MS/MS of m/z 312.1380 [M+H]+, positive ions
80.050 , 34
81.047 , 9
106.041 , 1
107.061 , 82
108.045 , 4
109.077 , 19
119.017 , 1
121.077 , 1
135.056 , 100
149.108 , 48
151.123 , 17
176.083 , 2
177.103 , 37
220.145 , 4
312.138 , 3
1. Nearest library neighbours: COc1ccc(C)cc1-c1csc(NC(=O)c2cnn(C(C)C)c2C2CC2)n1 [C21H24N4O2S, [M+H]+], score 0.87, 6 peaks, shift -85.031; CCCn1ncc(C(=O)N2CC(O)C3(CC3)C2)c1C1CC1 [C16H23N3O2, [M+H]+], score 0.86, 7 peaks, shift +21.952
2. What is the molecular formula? C14H21N3O3S
3. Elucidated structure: CCCn1ncc(C(=O)NC2CCS(=O)(=O)C2)c1C1CC1
4. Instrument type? Bruker timsTOF Pro 2
5. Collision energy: 40 eV
6. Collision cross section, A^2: 176.1
